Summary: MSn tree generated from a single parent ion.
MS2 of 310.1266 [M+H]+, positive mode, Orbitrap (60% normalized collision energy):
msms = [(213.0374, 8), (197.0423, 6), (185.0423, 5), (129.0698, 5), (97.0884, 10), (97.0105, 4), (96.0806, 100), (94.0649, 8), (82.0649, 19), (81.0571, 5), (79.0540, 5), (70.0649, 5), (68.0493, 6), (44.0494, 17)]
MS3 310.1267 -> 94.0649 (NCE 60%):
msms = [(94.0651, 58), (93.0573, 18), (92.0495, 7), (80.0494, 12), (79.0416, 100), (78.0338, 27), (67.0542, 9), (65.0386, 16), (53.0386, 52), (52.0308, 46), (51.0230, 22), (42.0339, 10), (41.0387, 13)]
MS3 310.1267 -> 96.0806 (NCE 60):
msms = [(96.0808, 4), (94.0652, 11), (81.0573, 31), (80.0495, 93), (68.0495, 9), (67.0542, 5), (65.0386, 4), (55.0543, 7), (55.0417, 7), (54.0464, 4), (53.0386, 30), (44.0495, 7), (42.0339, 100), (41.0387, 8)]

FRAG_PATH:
C19H20NOS+ -(C13H12OS)-> C6H8N+
C19H20NOS+ -(C13H10OS)-> C6H10N+
Formula: C19H19NOS
Smiles: CN1CCC(=C2c3ccccc3CC(=O)c3sccc32)CC1
Name: ketotifen
